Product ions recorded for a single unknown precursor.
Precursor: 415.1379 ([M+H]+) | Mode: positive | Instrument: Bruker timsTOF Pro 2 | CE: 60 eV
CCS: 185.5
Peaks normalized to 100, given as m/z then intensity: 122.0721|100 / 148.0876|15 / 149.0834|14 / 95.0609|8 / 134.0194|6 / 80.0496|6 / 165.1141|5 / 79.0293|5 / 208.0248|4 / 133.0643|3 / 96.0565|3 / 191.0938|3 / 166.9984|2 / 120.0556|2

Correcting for [M+H]+, the parent compound comes out at 415.1379 - 1.0073 = 414.1306 Da.
Mass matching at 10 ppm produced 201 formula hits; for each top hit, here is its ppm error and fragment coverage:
C17H23ClN4O6 0.0 ppm, 100%
C16H23N4O7P +0.5 ppm, 100%
C21H17F3N4O2 +0.6 ppm, 100%
C19H14N10O2 +1.2 ppm, 100%
C19H22N6OS2 +2.3 ppm, 100%
Spectrum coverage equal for C19H22N6OS2 and C19H14N10O2. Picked C19H22N6OS2, +2.3 ppm, RDBE 12.
The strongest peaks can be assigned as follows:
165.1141 C8H13N4+, loss of C11H10N2OS2
149.0834 C7H9N4+, loss of C12H14N2OS2
148.0876 C8H10N3+, loss of C11H13N3OS2
122.0721 C6H8N3+, loss of C13H15N3OS2
95.0609 C5H7N2+, loss of C14H16N4OS2
80.0496 C5H6N+, loss of C14H17N5OS2
79.0293 C4H3N2+, loss of C15H20N4OS2
Observed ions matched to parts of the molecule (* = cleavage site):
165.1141 *N1CCN(c2ncccn2)CC1
148.0876 *CCN(CC*)c1ncccn1
79.0293 *c1ncccn1
Best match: C(CNC(=O)N1CCN(c2ncccn2)CC1)c1ccc(-c2csc(C)n2)s1 [C19H22N6OS2]
